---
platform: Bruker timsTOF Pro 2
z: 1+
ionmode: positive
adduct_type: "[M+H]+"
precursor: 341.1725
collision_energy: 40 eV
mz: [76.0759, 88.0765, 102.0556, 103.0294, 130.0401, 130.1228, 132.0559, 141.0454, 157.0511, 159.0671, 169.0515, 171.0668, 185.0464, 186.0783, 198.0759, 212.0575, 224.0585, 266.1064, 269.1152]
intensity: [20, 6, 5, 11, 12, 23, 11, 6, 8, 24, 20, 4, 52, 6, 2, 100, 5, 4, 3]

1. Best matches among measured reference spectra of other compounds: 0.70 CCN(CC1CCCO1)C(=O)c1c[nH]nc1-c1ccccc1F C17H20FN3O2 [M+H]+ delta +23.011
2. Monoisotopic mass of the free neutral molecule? 340.1648
3. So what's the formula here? C17H20N6O2
4. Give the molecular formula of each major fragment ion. 212.0575 C10H6N5O+, 185.0464 C9H5N4O+, 159.0671 C8H7N4+, 130.1228 C7H16NO+, 76.0759 C3H10NO+
5. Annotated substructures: alcohol, nitrile, urea, pyridine, pyrazole
6. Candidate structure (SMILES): N#Cc1cccnc1-n1cc(NC(=O)N(CCCO)C2CCC2)cn1
